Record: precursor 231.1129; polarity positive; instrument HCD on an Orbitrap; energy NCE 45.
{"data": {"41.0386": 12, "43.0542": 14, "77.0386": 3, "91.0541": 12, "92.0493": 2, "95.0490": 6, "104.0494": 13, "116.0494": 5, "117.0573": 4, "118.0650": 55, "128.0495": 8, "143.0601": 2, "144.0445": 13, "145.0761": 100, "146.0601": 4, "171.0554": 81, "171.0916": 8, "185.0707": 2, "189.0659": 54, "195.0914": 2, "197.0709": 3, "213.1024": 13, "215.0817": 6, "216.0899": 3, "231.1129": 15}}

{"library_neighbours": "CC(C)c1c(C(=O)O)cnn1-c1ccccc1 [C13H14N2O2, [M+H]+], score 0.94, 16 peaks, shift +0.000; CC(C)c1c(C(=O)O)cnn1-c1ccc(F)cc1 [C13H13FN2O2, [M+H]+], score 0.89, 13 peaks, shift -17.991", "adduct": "[M+H]+", "neutral_mass": "230.1055", "formula": "C13H14N2O2", "fragments": "213.1024 C13H13N2O+; 189.0659 C10H9N2O2+; 171.0916 C11H11N2+; 171.0554 C10H7N2O+; 145.0761 C9H9N2+; 128.0495 C9H6N+; 43.0542 C3H7+; 41.0386 C3H5+", "diagnostic_ions": "77.0386 = phenyl", "smiles": "CC(C)c1nn(-c2ccccc2)cc1C(=O)O"}
